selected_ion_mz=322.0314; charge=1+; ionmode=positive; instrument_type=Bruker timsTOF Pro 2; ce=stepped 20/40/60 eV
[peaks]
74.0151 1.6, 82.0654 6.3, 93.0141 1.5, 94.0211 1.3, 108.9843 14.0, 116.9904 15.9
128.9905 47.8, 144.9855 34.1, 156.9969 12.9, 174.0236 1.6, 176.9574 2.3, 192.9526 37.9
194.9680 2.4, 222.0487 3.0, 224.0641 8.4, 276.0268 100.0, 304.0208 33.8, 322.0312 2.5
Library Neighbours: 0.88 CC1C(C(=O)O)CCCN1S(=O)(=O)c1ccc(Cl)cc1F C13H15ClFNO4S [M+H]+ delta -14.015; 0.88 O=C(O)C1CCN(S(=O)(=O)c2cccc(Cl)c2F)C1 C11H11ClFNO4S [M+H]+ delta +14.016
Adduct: [M+H]+
Formula: C12H13ClFNO4S
Fragments: 276.0268 C11H12ClFNO2S+, 192.9526 C6H3ClFO2S+, 128.9905 C6H3ClF+
Neutral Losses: CH2O2 (formic acid (or H2O + CO)) to 276.0268
Smiles: CC1CN(S(=O)(=O)c2c(F)cccc2Cl)CC1C(=O)O
